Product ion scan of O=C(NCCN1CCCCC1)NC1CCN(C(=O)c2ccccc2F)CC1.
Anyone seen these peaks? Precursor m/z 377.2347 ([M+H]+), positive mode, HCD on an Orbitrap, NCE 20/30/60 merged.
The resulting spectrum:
44.049	4	C2H6N+
56.049	2	C3H6N+
69.070	2	C5H9+
84.081	10	C5H10N+
87.055	8	C3H7N2O+
99.055	10	C4H7N2O+
112.076	5	C6H10NO+
112.112	39	C7H14N+
123.024	64	C7H4FO+
129.139	23	C7H17N2+
140.034	4
141.102	5	C7H13N2O+
151.050	4	C7H7N2O2+
152.051	3	C8H7FNO+
155.118	100	C8H15N2O+
206.098	7	C12H13FNO+
262.119	18
292.146	17	C15H19FN3O2+
377.233	22	C20H30FN4O2+
